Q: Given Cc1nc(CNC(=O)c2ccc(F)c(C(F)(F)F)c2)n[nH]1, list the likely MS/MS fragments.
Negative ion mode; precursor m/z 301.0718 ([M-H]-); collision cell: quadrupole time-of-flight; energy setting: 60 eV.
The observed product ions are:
{82.0426[23]  92.9961[51]  123.0047[14] [C7HF2-]  143.0109[52] [C7H2F3-]  163.0177[100] [C7H3F4-]}
Collision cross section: 162.5
